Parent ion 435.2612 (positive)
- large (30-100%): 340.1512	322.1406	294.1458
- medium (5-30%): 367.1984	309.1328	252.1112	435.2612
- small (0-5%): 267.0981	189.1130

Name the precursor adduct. [M+H]+. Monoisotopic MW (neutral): 434.2543. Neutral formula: C23H30N8O. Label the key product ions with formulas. 367.1984 C18H23N8O+, 322.1406 C16H16N7O+, 309.1328 C15H15N7O+, 294.1458 C15H16N7+. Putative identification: Ribociclib. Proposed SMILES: CN(C)C(=O)c1cc2cnc(Nc3ccc(N4CCNCC4)cn3)nc2n1C1CCCC1. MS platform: Orbitrap ID-X. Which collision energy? NCE 45.
